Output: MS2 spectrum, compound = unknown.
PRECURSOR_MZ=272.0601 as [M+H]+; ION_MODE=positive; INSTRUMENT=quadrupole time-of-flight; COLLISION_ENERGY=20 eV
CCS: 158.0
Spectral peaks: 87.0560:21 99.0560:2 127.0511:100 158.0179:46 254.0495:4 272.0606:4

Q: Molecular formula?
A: C11H11ClFN3O2
Q: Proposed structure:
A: O=C(CNc1ccc(Cl)cc1F)N1CCNC1=O
